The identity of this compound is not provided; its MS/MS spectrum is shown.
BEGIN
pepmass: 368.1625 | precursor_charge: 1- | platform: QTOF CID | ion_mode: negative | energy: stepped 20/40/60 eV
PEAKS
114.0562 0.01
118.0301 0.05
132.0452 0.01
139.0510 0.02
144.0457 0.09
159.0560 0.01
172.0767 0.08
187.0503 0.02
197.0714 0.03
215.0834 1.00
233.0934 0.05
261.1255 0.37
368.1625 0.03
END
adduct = [M-H]-
precursor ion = C20H22N3O4-
formula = C20H23N3O4
rdbe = 11
smiles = CCOc1ccccc1C(=O)N1CCCC1C(=O)NCc1ccc(O)nc1
